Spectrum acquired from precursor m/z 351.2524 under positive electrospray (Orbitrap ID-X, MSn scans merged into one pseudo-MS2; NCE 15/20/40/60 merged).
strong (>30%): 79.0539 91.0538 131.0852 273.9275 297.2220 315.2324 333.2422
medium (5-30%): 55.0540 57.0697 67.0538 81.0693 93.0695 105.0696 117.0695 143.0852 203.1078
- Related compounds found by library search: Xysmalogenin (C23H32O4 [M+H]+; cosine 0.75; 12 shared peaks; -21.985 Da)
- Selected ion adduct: [M+H-H2O]+
- Mass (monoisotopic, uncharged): 368.2563
- Candidate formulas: C16H37ClN4O3 (+0.7 ppm), C21H36O5 (-1.6 ppm), C22H40S2 (-4.0 ppm), C18H37FO6 (-4.7 ppm); 12 CHNOPSFCl formulas within 5 ppm
- Elemental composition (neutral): C21H36O5
- DBE: 4
- Elucidated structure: CCCCCC(C)(O)C=CC1C(O)CC(O)C1CC=CCCCC(=O)O
- Name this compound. Carboprost
